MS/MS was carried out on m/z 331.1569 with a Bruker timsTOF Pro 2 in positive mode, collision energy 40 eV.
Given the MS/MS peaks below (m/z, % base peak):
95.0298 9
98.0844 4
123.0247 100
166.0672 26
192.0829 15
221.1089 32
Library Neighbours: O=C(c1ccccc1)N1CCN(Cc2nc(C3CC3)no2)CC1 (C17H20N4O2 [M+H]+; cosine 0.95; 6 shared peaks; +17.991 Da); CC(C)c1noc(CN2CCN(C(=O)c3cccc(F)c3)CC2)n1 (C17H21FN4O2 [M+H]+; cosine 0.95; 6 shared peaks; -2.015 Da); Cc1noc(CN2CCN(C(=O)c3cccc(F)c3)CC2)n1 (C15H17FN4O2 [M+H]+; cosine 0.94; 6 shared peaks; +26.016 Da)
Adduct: [M+H]+
Formula: C17H19FN4O2
Smiles: O=C(c1cccc(F)c1)N1CCN(Cc2nc(C3CC3)no2)CC1
